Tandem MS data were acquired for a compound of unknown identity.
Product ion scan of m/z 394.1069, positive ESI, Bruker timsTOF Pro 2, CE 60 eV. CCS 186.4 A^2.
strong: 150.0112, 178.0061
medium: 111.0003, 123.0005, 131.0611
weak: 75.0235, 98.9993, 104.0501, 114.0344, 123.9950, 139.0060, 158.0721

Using [M+H]+, the arithmetic 394.1069 - 1.0073 gives 393.0996 Da for M.
With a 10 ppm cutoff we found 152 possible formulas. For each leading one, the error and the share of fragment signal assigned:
C15H13F2N7O4 -0.2 ppm, 100%
C17H19N3O6S +0.4 ppm, 100%
C20H16ClN5O2 +0.9 ppm, 100%
C19H16N5O3P +1.4 ppm, 100%
Coverage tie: C20H16ClN5O2 and C15H13F2N7O4. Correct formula C20H16ClN5O2, mass error +0.9 ppm, RDBE 15.
Can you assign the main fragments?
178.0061 C9H5ClNO+, loss of C11H12N4O
158.0721 C9H8N3+, loss of C11H9ClN2O2
150.0112 C8H5ClN+, loss of C12H12N4O2
111.0003 C6H4Cl+, loss of C14H13N5O2
Suggested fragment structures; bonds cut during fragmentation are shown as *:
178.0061 *c1onc(-c2ccccc2Cl)c1*
158.0721 *Cc1ncnn1-c1ccccc1
111.0003 *c1ccccc1Cl
These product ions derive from Cc1onc(-c2ccccc2Cl)c1C(=O)NCc1ncnn1-c1ccccc1, molecular formula C20H16ClN5O2.
